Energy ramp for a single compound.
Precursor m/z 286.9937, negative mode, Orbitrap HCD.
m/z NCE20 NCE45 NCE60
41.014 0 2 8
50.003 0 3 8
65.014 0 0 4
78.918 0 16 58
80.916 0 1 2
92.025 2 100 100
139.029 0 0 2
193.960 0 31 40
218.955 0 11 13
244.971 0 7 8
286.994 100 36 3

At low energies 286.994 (C12H8BrN4-) dominates the spectrum; 92.025 (C4H2N3-) does so at high energies.
1. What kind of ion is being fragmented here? [M-H]-
2. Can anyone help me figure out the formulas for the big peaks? 193.960 C8H5BrN-; 92.025 C4H2N3-; 78.918 Br-
3. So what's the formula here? C12H9BrN4
4. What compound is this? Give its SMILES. Nc1nccc(-c2c[nH]c3ccc(Br)cc23)n1
5. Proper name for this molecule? 4-(5-bromo-1H-indol-3-yl)pyrimidin-2-amine
